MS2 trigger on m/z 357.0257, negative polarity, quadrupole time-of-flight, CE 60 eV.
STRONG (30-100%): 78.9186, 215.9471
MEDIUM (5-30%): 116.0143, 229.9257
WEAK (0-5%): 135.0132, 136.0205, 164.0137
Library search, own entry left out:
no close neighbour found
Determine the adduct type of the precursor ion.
[M-H]-
Monoisotopic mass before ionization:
358.0328
Formula:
C14H16BrFN2O3
Exercise: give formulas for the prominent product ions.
229.9257 C7H2BrFNO2-, 215.9471 C7H4BrFNO-, 136.0205 C7H3FNO-, 78.9186 Br-
Elucidated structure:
CC(C)C(C)NC(=O)Cn1c(=O)oc2cc(Br)c(F)cc21
